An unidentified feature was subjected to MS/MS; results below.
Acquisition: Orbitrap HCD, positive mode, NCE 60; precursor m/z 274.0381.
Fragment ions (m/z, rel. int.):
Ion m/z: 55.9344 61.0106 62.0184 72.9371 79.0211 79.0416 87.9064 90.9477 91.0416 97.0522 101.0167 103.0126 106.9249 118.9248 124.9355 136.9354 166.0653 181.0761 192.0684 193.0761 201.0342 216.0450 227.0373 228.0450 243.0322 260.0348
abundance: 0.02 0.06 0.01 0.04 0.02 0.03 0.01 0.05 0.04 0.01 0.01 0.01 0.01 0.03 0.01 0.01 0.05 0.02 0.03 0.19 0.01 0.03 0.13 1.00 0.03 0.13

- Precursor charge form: [M+H]+
- Which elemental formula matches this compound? C13H8ClN3O2
- SMILES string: O=[N+]([O-])c1ccc2nc(-c3ccc(Cl)cc3)[nH]c2c1
